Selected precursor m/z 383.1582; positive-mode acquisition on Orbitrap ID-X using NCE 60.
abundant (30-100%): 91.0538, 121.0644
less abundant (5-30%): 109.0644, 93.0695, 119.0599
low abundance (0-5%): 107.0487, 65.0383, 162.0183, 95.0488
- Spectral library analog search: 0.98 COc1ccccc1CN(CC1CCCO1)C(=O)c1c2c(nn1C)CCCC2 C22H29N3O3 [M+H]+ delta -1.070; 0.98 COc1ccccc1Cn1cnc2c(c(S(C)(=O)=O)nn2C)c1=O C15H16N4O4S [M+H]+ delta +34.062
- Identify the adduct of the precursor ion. [M+H]+
- Monoisotopic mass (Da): 382.1529
- Best-fit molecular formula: C21H22N2O5
- Which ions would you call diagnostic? 91.0538 = benzyl/tropylium
- Elucidated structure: COc1ccccc1CN(CC1CCCO1)C(=O)c1cccc2[nH]c(=O)oc12
